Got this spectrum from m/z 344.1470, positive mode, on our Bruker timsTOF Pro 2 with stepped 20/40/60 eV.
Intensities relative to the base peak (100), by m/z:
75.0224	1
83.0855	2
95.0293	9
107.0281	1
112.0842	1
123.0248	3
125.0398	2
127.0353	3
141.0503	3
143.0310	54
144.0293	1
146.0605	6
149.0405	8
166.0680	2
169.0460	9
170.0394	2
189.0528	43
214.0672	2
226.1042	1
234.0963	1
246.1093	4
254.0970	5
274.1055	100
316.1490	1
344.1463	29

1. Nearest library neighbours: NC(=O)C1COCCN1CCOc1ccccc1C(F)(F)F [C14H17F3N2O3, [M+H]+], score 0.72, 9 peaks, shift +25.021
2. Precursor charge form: [M+H-CH3OH]+
3. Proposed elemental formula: C18H24F3NO4
4. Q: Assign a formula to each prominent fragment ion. 274.1055 C13H15F3NO2+, 189.0528 C9H8F3O+, 169.0460 C9H7F2O+, 146.0605 C9H8NO+, 141.0503 C8H7F2+
5. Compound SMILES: COC(=O)C(C)(C)C(C)(C)NC(=O)C(C)Oc1ccccc1C(F)(F)F
